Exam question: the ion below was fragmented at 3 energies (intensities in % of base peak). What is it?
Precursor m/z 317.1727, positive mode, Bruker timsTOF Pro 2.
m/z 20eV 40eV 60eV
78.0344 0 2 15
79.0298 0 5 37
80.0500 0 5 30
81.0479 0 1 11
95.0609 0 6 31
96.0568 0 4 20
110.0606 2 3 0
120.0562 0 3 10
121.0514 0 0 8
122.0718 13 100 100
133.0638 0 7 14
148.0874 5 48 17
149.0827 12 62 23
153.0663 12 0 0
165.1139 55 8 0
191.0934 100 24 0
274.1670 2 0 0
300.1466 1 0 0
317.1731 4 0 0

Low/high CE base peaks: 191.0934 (C9H11N4O+) / 122.0718 (C6H8N3+).
ADDUCT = [M+H]+
FRAGMENTS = 191.0934 C9H11N4O+, 165.1139 C8H13N4+, 153.0663 C7H9N2O2+, 149.0827 C7H9N4+, 148.0874 C8H10N3+, 122.0718 C6H8N3+, 96.0568 C4H6N3+, 95.0609 C5H7N2+
FORMULA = C15H20N6O2
SMILES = N1(C(=O)Nc2c(CC)noc2C)CCN(c2ncccn2)CC1
